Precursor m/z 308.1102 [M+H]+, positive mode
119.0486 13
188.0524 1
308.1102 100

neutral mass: 307.1031
formula: C19H17NOS
fragments: 119.0486 C8H7O+
rdbe: 12
name: 1-(4-methylphenyl)-2-[(4-methyl-2-quinolinyl)sulfanyl]ethanone
smiles: Cc1ccc(C(=O)CSc2cc(C)c3ccccc3n2)cc1
instrument: Orbitrap ID-X
collision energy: 20% (normalized)
